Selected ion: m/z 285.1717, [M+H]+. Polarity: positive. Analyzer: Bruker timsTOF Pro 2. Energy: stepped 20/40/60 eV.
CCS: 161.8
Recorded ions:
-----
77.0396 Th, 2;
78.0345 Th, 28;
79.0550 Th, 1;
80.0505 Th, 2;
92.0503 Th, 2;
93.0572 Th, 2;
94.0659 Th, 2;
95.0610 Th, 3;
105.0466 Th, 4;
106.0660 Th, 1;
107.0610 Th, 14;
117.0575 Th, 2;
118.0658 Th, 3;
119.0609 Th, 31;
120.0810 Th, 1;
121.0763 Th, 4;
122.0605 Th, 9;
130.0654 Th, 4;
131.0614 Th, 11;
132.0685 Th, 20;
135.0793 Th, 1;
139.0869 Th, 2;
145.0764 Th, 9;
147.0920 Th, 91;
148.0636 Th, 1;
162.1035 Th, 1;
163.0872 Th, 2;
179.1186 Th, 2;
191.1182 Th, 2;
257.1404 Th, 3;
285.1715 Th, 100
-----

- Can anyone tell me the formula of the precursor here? C16H21N4O+
- Which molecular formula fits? C16H20N4O
- What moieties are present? methoxy, secondary amine, aniline nitrogen, pyridine, pyrrolidine
- Suggested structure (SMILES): COc1cccc(CNC2CCN(c3ccccn3)C2)n1
- Exam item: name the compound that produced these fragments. N-[(6-methoxypyridin-2-yl)methyl]-1-(pyridin-2-yl)pyrrolidin-3-amine
